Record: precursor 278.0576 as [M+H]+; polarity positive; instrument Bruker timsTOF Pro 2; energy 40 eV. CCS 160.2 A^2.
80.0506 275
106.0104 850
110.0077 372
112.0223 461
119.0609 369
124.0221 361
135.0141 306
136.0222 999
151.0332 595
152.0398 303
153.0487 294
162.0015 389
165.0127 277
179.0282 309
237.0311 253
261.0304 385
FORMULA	C10H10F3N3OS
FRAGMENTS	261.0304 C10H8F3N2OS+, 179.0282 C8H7N2OS+, 162.0015 C8H4NOS+, 135.0141 C7H5NS+, 106.0104 C3H2F2NO+
SMILES	FC(F)(F)CNC(=O)c1cc2c(C)nn(C)c2s1
NAME	1,3-dimethyl-N-(2,2,2-trifluoroethyl)-1H-thieno[2,3-c]pyrazole-5-carboxamide
